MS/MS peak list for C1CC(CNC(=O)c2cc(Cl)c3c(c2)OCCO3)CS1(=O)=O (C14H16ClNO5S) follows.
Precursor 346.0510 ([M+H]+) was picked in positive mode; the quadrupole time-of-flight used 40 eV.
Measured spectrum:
197.0009 100
169.0060 14
140.9750 9
113.0159 3
